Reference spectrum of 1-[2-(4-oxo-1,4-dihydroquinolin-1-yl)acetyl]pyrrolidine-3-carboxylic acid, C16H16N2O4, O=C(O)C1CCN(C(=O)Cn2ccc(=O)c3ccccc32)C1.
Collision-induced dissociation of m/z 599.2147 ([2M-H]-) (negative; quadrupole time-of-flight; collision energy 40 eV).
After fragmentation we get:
114.0556 5 C5H8NO2-
158.0609 17 C10H8NO-
184.0405 12 C11H6NO2-
255.1143 34 C15H15N2O2-
269.0935 3 C15H13N2O3-
299.1045 100 C16H15N2O4-
CCS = 236.6
